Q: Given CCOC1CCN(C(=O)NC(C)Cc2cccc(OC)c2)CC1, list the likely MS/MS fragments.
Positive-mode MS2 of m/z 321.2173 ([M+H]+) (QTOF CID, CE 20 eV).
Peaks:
* {130.123, 100}
* {84.081, 62}
* {156.102, 44}
* {321.218, 31}
* {128.071, 24}
* {112.112, 6}
* {275.175, 4}
* {149.097, 3}
* {173.129, 2}
